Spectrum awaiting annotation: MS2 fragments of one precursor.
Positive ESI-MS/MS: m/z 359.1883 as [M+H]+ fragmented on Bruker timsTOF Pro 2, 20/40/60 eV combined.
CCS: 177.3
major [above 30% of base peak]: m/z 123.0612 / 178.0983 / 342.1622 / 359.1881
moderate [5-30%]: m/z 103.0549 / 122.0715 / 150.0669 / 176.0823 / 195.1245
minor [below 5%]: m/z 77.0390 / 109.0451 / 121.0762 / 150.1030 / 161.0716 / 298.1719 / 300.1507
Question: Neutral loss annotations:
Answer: H3N (ammonia) to 342.1622
Question: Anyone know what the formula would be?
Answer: C19H23FN4O2
Question: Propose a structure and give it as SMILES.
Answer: CC(CC(=O)N1CCC(c2nc(C(N)=O)c[nH]2)CC1)c1ccccc1F
